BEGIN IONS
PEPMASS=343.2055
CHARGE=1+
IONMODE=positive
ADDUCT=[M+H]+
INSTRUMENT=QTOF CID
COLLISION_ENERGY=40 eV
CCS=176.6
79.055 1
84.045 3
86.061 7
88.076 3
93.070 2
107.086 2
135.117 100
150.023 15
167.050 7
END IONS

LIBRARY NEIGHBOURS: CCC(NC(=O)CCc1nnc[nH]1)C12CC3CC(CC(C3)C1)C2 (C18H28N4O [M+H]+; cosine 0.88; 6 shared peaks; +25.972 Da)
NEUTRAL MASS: 342.1977
FORMULA: C17H30N2O3S
SMILES: CCC(NS(=O)(=O)N1CCOCC1)C12CC3CC(CC(C3)C1)C2
NAME: N-[1-(adamantan-1-yl)propyl]morpholine-4-sulfonamide
